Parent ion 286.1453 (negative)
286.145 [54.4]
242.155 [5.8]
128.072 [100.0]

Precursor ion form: [M-H]-. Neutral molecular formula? C17H21NO3. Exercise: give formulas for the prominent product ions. 242.155 C16H20NO-; 128.072 C6H10NO2-. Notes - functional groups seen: carboxylic acid, amide, benzene ring, piperidine. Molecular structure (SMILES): O=C(O)C1CCCCN1C(=O)CC1CCc2ccccc21. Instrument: Bruker timsTOF Pro 2. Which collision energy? 20 eV. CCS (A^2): 174.4.
